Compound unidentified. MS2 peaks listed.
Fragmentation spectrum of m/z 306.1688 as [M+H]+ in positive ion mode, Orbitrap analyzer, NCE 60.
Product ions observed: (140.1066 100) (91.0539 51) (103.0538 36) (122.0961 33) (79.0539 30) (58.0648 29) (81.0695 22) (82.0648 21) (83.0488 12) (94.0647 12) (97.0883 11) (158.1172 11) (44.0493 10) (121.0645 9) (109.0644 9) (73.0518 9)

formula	C17H23NO4
np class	Alkaloids / Ornithine alkaloids
name	anisodamine
smiles	CN1C2CC(OC(=O)C(CO)c3ccccc3)CC1C(O)C2
main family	Solanaceae
